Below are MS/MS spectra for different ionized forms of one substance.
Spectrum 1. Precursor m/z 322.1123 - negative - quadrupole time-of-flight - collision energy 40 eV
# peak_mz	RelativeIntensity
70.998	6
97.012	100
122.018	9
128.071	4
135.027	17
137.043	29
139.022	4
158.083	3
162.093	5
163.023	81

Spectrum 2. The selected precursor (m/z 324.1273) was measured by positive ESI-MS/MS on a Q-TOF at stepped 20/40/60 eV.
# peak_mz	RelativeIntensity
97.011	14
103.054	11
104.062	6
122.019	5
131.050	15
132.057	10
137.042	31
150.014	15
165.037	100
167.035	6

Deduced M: 323.1196 from 322.1123 as [M-H]-, 323.1200 from 324.1273 as [M+H]+.
Assigned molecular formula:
C16H21NO4S
What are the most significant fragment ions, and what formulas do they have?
from the [M+H]+ precursor, 167.035 C8H7O4+, 165.037 C9H9OS+, 150.014 C8H6OS+, 137.042 C8H9S+, 97.011 C5H5S+
Known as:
2-{1-[2-(3-methylthiophen-2-yl)cyclopropyl]-N-(oxan-4-yl)formamido}acetic acid
Enter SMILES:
Cc1ccsc1C1CC1C(=O)N(CC(=O)O)C1CCOCC1
